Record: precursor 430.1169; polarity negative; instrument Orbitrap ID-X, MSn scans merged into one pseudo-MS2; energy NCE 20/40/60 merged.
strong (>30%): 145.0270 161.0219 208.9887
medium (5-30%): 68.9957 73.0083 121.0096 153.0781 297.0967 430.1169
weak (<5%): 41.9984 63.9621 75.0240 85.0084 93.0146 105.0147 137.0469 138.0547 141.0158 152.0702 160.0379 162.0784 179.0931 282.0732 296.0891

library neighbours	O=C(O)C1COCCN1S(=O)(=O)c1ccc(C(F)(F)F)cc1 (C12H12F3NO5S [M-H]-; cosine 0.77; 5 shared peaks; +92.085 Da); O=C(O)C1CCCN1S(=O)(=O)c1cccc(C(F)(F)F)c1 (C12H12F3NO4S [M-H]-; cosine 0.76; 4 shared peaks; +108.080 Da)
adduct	[M-H]-
neutral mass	431.1239
candidate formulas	C24H27Cl2NS (+0.1 ppm), C17H20F3N5O3S (+0.7 ppm), C16H25ClF3N3O3S (-3.6 ppm); 106 CHNOPSFCl formulas within 5 ppm
formula	C17H20F3N5O3S
fragments	208.9887 C7H4F3O2S-, 145.0270 C7H4F3-, 73.0083 C6H-, 68.9957 CF3-
groups	sulfonamide, benzene ring, morpholine, pyrimidine, trifluoromethyl
smiles	CN(C)c1nc(N2CCOCC2)ncc1NS(=O)(=O)c1cccc(C(F)(F)F)c1
